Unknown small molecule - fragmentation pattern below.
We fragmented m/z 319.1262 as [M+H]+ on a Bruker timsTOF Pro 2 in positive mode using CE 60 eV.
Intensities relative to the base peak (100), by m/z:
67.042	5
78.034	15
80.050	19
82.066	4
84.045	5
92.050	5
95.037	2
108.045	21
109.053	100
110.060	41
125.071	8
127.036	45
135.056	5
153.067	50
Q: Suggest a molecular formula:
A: C17H16F2N2O2
Q: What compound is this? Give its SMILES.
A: Cn1ccc(C(=O)NC(c2cc(F)ccc2F)C2CC2)cc1=O
